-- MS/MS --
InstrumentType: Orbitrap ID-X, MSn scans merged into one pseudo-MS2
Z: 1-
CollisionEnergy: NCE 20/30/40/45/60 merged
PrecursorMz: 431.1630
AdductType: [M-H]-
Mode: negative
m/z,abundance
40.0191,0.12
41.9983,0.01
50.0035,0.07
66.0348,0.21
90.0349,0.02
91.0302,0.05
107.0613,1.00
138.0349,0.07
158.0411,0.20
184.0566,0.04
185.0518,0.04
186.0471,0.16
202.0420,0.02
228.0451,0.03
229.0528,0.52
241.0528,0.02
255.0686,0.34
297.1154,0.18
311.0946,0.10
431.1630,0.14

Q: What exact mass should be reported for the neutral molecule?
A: 432.1710
Q: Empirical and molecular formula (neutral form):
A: C23H21FN6O2
Q: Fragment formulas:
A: 255.0686 C13H8FN4O-; 229.0528 C11H6FN4O-; 107.0613 C6H7N2-
Q: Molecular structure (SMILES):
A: Cc1cccc(NC(=O)C2CCCN(c3ncnc4onc(-c5ccc(F)cc5)c34)C2)n1
